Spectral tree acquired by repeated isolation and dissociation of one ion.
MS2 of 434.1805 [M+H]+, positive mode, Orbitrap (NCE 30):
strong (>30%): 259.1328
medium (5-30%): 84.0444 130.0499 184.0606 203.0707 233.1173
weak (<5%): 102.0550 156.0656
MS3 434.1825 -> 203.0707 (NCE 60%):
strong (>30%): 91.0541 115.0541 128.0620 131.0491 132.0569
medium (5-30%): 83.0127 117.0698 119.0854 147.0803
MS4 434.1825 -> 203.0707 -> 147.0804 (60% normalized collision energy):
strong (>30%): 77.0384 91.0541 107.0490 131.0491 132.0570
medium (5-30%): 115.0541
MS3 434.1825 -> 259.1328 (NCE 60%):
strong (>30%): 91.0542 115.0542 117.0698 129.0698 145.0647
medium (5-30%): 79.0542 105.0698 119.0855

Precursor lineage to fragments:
C22H28NO8+ -(C10H17NO5)-> C12H11O3+ -(C2O2)-> C10H11O+
C22H28NO8+ -(C6H9NO5)-> C16H19O3+
Formula: C22H27NO8
Class: Organic acids and derivatives > Carboxylic acids and derivatives
Smiles: CCCCc1cc(=O)oc2c(C)c(OC(C)C(=O)NC(CCC(=O)O)C(=O)O)ccc12
Name: EiM07-16994
